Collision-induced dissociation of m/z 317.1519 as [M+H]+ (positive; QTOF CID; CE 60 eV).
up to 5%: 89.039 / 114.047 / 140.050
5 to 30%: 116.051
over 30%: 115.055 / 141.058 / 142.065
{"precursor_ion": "C18H17N6+", "formula": "C18H16N6", "name": "9-cyclopropyl-N-[(quinolin-8-yl)methyl]-9H-purin-6-amine", "smiles": "c1cnc2c(CNc3ncnc4c3ncn4C3CC3)cccc2c1"}
